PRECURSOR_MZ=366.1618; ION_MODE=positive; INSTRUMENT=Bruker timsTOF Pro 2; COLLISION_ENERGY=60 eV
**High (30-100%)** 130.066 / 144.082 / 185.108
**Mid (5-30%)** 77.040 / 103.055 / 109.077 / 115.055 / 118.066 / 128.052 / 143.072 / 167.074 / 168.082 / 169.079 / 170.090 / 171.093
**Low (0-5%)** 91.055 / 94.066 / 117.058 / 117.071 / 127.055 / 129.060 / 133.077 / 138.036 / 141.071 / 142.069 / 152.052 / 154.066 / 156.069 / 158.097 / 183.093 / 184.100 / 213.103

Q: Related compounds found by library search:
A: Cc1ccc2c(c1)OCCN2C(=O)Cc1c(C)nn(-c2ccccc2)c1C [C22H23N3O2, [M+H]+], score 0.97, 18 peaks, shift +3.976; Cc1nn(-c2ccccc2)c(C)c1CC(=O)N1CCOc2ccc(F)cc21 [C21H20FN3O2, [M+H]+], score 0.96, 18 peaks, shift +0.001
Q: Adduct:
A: [M+H]+
Q: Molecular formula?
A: C21H20FN3O2
Q: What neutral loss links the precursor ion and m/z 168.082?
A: C12H10N2O
Q: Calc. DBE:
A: 13
Q: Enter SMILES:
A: Cc1nn(-c2ccccc2)c(C)c1CC(=O)N1CCOc2cccc(F)c21
